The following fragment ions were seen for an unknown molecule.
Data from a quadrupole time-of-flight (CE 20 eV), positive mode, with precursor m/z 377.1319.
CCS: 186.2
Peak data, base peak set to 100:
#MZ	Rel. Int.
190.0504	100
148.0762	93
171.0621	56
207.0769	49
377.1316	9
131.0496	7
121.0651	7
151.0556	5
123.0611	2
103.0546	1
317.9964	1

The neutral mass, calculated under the [M+H]+ assumption, is 377.1319 - 1.0073 = 376.1246 Da.
Taking C19H18F2N2O4 from the 129 candidates at 10 ppm (+3.1 ppm error, RDBE 11).
Fragments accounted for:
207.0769 C10H11N2O3+, loss of C9H8F2O
190.0504 C10H8NO3+, loss of C9H11F2NO
171.0621 C9H9F2O+, loss of C10H10N2O3
148.0762 C9H10NO+, loss of C10H9F2NO3
131.0496 C9H7O+, loss of C10H12F2N2O3
Fragmentation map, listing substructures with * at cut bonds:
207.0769 *NC(=O)c1cccc(N2CCOC2=O)c1
190.0504 *C(=O)c1cccc(N2CCOC2=O)c1
171.0621 *C(C)c1ccccc1OC(F)F
The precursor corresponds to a C19H18F2N2O4 species with structure CC(NC(=O)c1cccc(N2CCOC2=O)c1)c1ccccc1OC(F)F.
